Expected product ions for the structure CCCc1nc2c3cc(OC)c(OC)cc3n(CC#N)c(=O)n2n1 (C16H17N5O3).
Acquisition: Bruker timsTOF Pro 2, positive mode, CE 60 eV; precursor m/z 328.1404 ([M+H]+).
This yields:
217.0739 999 C10H9N4O2+
244.0637 539 C14H6N5+
216.0651 495
257.0673 348 C12H9N4O3+
161.0567 313
148.0474 288
245.0673 283 C11H9N4O3+
189.0757 275
188.0628 233
245.1045 216 C12H13N4O2+
229.0726 209 C11H9N4O2+
243.0516 208 C11H7N4O3+
174.0562 189
160.0652 178
215.0569 176 C10H7N4O2+
202.0491 174
CCS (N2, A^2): 180.9
